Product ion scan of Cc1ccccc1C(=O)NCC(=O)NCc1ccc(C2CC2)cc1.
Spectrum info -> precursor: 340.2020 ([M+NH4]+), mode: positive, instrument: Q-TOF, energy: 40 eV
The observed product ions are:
{"peak_mz": [86.0966, 106.0654, 163.0874, 219.1498], "ab": [30, 100, 7, 10]}
